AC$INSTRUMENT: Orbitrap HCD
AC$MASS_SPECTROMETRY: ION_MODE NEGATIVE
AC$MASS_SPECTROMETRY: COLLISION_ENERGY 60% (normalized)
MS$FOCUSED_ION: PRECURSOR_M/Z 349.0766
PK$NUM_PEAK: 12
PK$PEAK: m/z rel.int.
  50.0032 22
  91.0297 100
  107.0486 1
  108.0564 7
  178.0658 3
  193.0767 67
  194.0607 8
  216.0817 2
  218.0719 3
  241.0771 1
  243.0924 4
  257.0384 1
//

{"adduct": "[M-H]-", "candidate_formulas": "C18H14N4O2S (+0.4 ppm), C10H18N6O4S2 (+2.2 ppm), C11H17ClFN6O2P (+4.5 ppm), C20H15ClN2O2 (+4.8 ppm); 55 CHNOPSFCl formulas within 5 ppm", "formula": "C18H14N4O2S", "rdbe": "14", "groups": "nitrile; sulfonamide; benzene ring; pyridine", "smiles": "N#Cc1ccc(-c2ccc(S(=O)(=O)Nc3cccc(N)n3)cc2)cc1"}
